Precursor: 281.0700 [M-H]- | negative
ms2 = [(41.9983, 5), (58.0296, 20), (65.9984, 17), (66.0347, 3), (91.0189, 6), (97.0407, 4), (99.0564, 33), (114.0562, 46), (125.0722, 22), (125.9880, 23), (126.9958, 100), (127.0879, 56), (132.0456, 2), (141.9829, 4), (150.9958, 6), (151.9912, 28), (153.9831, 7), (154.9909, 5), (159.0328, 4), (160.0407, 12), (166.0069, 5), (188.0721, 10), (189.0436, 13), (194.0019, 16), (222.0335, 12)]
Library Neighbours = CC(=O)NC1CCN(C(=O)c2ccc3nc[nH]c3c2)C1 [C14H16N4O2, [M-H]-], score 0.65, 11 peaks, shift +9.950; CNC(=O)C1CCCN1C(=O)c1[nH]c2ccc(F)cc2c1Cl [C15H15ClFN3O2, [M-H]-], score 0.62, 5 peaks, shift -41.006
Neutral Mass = 282.0771
Candidate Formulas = C6H14F4N4O2S (-0.3 ppm), C13H15ClN2O3 (+0.6 ppm), C11H17ClF2N2S (+1.3 ppm), C14H10F4N2 (-2.6 ppm); 17 CHNOPSFCl formulas within 5 ppm
Formula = C13H15ClN2O3
Fragments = 151.9912 C7H3ClNO-; 127.0879 C6H11N2O-; 126.9958 C6H4ClO-; 125.9880 C6H3ClO-; 99.0564 C4H7N2O-
Smiles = CNC(=O)C1CCCN1C(=O)c1ccc(O)c(Cl)c1
Name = 1-(3-chloro-4-hydroxybenzoyl)-N-methylpyrrolidine-2-carboxamide
Instrument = Orbitrap ID-X
Collision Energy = NCE 60
